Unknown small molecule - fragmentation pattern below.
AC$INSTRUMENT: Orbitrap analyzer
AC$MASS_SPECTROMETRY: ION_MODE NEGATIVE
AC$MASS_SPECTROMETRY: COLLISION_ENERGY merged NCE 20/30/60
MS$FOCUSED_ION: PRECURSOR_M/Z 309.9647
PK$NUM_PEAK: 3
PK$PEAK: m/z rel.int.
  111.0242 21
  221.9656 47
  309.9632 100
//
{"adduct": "[M-H]-", "formula": "C11H10BrN3OS", "smiles": "c1c(Br)cccc1C=NNC1=NC(=O)C(C)S1"}
